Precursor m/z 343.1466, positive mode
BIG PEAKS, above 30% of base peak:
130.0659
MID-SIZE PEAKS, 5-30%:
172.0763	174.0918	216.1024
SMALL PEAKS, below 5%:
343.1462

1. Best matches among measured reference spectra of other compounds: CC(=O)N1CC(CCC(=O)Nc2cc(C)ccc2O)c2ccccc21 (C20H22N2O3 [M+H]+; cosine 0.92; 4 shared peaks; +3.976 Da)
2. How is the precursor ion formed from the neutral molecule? [M+H]+
3. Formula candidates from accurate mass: C19H19FN2O3 (+4.0 ppm), C14H25F3N2S2 (-5.3 ppm), C15H23F4O2P (+6.3 ppm); 66 CHNOPSFCl formulas within 10 ppm
4. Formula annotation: C19H19FN2O3
5. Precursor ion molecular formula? C19H20FN2O3+
6. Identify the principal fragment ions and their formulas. 216.1024 C13H14NO2+; 174.0918 C11H12NO+
7. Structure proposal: CC(=O)N1CC(CCC(=O)Nc2cccc(O)c2F)c2ccccc21
8. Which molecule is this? 3-(1-acetyl-2,3-dihydro-1H-indol-3-yl)-N-(2-fluoro-3-hydroxyphenyl)propanamide
9. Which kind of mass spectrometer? Bruker timsTOF Pro 2
10. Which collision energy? stepped 20/40/60 eV
